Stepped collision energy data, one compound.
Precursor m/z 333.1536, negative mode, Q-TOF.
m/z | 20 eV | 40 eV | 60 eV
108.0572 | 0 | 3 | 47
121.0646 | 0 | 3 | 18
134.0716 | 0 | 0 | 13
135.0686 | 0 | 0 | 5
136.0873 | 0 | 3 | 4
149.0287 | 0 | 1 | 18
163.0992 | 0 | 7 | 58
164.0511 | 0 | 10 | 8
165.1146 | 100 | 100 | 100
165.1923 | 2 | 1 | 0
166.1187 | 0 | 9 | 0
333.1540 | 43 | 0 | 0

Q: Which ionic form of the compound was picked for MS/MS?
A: [M-H]-
Q: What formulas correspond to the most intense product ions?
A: 165.1146 C8H13N4-, 163.0992 C8H11N4-, 134.0716 C7H8N3-, 121.0646 C8H9O-, 108.0572 C5H6N3-
Q: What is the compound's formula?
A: C17H20F2N4O
Q: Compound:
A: 2-(2,6-difluorophenyl)-1-[4-(5-methyl-1H-1,2,4-triazol-3-yl)piperidin-1-yl]propan-1-one
Q: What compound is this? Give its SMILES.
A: Cc1nc(C2CCN(C(=O)C(C)c3c(F)cccc3F)CC2)n[nH]1
